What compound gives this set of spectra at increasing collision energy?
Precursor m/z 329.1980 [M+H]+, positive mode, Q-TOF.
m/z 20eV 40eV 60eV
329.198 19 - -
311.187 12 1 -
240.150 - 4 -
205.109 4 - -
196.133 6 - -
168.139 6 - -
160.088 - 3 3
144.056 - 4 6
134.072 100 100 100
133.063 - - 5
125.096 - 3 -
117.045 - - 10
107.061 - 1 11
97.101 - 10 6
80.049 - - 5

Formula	C18H24N4O2
Smiles	c12nc[nH]c1cccc2NC(=O)C(C)NC(=O)CC1CCCCC1
Name	N-(1H-1,3-benzodiazol-4-yl)-2-(2-cyclohexylacetamido)propanamide
